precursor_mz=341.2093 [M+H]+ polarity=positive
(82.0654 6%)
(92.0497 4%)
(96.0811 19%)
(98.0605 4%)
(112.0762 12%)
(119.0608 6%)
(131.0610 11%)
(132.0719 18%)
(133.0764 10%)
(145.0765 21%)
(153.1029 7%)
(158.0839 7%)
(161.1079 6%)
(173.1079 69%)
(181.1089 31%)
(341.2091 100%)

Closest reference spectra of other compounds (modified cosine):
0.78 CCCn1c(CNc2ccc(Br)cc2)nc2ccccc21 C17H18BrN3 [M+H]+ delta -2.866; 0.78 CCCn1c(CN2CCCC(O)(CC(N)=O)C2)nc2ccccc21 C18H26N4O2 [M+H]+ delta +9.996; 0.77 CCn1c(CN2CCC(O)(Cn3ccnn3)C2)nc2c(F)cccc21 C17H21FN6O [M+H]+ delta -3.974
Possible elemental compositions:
C16H29N4O2P (-2.3 ppm), C18H24N6O (+2.5 ppm), C17H28N2O5 (+6.5 ppm); 33 CHNOPSFCl formulas within 10 ppm
From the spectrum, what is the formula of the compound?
C18H24N6O
Peak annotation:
181.1089 C8H13N4O+; 173.1079 C11H13N2+; 145.0765 C9H9N2+
What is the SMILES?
c12ccccc1n(CCC)c(CN1CCC(O)(Cn3ccnn3)C1)n2
Compound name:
1-[(1-propyl-1H-1,3-benzodiazol-2-yl)methyl]-3-[(1H-1,2,3-triazol-1-yl)methyl]pyrrolidin-3-ol
Instrument:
Bruker timsTOF Pro 2
Energy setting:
20/40/60 eV combined
Collision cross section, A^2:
178.4
